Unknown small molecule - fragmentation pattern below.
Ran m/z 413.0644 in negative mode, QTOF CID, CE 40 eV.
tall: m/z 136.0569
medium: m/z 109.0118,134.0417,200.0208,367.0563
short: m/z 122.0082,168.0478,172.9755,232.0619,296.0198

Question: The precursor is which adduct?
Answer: [M+HCOO]-
Question: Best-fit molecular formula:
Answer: C16H17FN2O3S2
Question: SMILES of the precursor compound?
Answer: Fc1cccc2c1CCN2S(=O)(=O)c1ccc(CCNC(C)=O)s1
